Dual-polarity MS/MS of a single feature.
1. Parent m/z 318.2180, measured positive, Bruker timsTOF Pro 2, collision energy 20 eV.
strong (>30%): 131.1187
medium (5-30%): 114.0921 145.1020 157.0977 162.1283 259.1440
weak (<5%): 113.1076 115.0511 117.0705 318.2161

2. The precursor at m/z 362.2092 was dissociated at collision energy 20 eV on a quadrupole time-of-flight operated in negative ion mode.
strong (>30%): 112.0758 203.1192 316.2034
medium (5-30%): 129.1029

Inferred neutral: 317.2107 from 318.2180 as [M+H]+; 317.2110 from 362.2092 as [M+HCOO]-
1. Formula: C18H27N3O2
2. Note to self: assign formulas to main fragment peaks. from the [M+HCOO]- precursor, 316.2034 C18H26N3O2-, 203.1192 C12H15N2O-, 129.1029 C6H13N2O-, 112.0758 C6H10NO-
3. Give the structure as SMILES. Cc1ccccc1C1(CNC(=O)NCCC(=O)NC(C)C)CC1
